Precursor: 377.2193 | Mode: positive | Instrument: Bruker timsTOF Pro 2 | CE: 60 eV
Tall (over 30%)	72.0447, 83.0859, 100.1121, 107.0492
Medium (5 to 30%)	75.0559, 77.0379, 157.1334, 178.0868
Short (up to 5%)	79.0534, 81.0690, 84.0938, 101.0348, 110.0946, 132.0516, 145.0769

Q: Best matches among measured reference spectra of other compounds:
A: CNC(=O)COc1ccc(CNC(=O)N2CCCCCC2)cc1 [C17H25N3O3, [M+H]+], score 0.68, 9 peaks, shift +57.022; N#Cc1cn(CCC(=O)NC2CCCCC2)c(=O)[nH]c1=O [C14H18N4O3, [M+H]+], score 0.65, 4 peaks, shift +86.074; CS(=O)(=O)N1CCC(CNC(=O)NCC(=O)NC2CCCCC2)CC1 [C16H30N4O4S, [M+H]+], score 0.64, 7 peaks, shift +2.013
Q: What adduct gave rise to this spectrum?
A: [M+H]+
Q: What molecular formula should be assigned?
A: C19H28N4O4
Q: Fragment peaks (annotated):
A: 100.1121 C6H14N+; 83.0859 C6H11+; 72.0447 C3H6NO+
Q: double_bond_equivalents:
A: 8
Q: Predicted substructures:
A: amide, urea, benzene ring
Q: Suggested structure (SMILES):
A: CNC(=O)COc1ccc(CNC(=O)NCC(=O)NC2CCCCC2)cc1
